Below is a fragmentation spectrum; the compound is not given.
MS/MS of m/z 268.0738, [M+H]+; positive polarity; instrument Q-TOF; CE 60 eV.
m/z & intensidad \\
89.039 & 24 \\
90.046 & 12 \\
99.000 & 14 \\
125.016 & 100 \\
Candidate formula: C13H14ClNO3
Please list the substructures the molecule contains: carboxylic acid, amide, benzene ring, pyrrolidine, aryl chloride
SMILES: O=C(O)C1CCN(C(=O)Cc2cccc(Cl)c2)C1
Name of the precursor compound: 1-[2-(3-chlorophenyl)acetyl]pyrrolidine-3-carboxylic acid
